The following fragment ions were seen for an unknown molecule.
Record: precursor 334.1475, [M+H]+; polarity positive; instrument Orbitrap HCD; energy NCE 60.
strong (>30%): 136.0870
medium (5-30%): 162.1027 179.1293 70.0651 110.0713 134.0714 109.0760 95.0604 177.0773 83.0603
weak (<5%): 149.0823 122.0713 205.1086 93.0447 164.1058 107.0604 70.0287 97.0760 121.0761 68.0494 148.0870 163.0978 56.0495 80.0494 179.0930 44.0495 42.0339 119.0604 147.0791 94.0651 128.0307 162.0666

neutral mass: 333.1401
formula: C16H17F2N5O
groups: aniline nitrogen, urea, benzene ring, piperazine, aryl fluoride
smiles: Cc1ccc(N2CCN(C(=O)Nc3cc(F)cc(F)c3)CC2)nn1
